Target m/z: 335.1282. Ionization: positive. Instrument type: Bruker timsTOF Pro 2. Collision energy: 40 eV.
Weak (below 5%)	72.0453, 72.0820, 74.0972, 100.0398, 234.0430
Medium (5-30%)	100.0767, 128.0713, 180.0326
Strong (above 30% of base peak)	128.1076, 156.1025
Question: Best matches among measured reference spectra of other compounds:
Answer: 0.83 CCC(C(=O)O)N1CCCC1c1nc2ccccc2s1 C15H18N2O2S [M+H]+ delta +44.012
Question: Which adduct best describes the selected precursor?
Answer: [M+H]+
Question: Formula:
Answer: C16H19ClN4O2
Question: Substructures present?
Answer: amide; pyridine; aryl chloride
Question: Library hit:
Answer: N'-(6-chloro-1,8-naphthyridin-2-yl)-N,N-diethylbutanediamide
Question: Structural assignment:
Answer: CCN(CC)C(=O)CCC(=O)Nc1ccc2cc(Cl)cnc2n1
